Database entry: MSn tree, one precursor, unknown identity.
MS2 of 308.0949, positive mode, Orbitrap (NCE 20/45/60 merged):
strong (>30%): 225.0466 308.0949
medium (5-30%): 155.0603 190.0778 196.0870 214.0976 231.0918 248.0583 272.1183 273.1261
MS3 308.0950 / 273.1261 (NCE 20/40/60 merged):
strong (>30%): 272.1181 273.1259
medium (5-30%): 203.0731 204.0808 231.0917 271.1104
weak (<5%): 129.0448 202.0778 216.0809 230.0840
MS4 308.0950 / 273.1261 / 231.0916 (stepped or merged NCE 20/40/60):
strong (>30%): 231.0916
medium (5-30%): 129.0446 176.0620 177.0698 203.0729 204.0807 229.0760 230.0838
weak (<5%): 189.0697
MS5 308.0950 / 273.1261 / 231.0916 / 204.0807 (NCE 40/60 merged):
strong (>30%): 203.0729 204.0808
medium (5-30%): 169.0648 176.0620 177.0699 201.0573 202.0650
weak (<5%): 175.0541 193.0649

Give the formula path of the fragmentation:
C18H15ClN3+, minus Cl gives C18H15N3+, minus C2H4N gives C16H11N2+, minus CHN gives C15H10N+
Determine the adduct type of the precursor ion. [M+H]+. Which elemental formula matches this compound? C18H14ClN3. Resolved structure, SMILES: Cc1nnc2n1-c1ccccc1C(c1ccc(Cl)cc1)=CC2.
